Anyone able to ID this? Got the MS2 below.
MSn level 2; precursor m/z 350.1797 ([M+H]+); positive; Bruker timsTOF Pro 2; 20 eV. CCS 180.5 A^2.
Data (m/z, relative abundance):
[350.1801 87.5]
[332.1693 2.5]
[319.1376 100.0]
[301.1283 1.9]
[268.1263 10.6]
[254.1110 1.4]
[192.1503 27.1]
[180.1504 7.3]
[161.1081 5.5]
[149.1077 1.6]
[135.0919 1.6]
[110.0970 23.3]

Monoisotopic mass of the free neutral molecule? 349.1714. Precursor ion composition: C17H22F2N5O+. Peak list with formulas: 319.1376 C16H17F2N4O+, 268.1263 C13H16F2N3O+, 110.0970 C7H12N+. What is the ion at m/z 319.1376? C16H17F2N4O+. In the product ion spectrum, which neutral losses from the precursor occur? CH5N (methylamine) to 319.1376. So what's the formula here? C17H21F2N5O. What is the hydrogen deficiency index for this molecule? 9. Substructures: amide, tertiary amine, pyridine, piperidine, pyrazole, aryl fluoride. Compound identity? 3,5-difluoro-N-{[(2R,3S)-1-methyl-2-(1-methyl-1H-pyrazol-5-yl)piperidin-3-yl]methyl}pyridine-2-carboxamide. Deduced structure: CN1CCCC(CNC(=O)c2ncc(F)cc2F)C1c1ccnn1C.
